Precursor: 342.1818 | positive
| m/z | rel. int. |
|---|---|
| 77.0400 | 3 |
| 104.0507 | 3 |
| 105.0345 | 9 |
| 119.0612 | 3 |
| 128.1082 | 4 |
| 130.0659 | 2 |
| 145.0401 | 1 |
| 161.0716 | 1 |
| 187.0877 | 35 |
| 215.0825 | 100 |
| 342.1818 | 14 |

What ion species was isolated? [M+H]+. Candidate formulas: C19H23N3O3 (+1.7 ppm), C16H27ClF3NO (+3.5 ppm), C13H25F2N3O5 (-5.0 ppm), C17H20FN7 (-5.6 ppm), C14H21F2N7O (-8.9 ppm); 40 CHNOPSFCl formulas within 10 ppm. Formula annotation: C19H23N3O3. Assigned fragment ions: 215.0825 C12H11N2O2+; 187.0877 C11H11N2O+; 128.1082 C7H14NO+; 105.0345 C7H5O+. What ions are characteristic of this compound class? 77.0400 = phenyl. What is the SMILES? O=C(CCCc1nnc(-c2ccccc2)o1)N1CCOC2CCCC21. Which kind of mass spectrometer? Bruker timsTOF Pro 2. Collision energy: stepped 20/40/60 eV. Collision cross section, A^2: 187.3.
